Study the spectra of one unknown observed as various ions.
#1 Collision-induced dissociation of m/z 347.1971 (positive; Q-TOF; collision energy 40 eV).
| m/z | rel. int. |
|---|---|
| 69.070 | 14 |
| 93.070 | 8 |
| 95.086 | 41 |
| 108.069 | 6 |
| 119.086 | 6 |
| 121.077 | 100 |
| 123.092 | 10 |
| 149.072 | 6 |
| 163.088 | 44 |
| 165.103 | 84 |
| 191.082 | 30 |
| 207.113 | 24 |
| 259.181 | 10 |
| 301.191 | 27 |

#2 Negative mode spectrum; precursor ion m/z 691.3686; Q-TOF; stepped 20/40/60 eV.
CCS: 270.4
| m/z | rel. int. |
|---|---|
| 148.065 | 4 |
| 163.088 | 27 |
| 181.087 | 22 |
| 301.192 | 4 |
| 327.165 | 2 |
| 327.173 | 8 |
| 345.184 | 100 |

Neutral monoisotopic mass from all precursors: 346.1898 from 347.1971 as [M+H]+, 346.1879 from 691.3686 as [2M-H]-.
Deduce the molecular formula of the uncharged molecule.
C19H26N2O4
Product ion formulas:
from the [M+H]+ precursor, 191.082 C10H11N2O2+; 165.103 C9H13N2O+; 163.088 C9H11N2O+; 121.077 C7H9N2+; 95.086 C7H11+
Structure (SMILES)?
CC(=O)N(C)c1ccc(NC(=O)CC2(C(=O)O)CCCCCC2)cc1
Molecule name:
1-({[4-(N-methylacetamido)phenyl]carbamoyl}methyl)cycloheptane-1-carboxylic acid
